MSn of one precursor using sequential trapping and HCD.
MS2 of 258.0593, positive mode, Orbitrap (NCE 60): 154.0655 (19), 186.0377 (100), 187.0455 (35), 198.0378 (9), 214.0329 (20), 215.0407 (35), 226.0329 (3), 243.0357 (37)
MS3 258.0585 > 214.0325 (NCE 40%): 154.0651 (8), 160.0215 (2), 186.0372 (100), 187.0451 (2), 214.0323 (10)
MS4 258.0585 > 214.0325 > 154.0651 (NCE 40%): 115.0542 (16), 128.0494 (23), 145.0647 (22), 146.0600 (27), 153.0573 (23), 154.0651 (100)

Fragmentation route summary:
C14H12NO2S+ -(C2H4O)-> C12H8NOS+ -(COS)-> C11H8N+
1. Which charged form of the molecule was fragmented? [M+H]+
2. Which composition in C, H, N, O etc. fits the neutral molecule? C14H11NO2S
3. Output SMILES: COc1cc(-c2nc3ccccc3s2)ccc1O
